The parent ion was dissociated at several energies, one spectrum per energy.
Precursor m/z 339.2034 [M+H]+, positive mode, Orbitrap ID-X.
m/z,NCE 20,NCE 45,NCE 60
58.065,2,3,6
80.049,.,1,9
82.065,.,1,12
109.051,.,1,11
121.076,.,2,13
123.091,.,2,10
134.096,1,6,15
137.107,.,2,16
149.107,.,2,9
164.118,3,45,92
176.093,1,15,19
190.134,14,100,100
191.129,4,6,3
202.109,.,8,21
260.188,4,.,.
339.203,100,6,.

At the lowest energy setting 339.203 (C17H23N8+) is the base peak; at the highest, 190.134 (C11H16N3+) is.
Q: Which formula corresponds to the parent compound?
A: C17H22N8
Q: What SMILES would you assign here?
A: Cc1cc(N2CCN(c3nc(C)nc(C)c3C)CC2)n2ncnc2n1
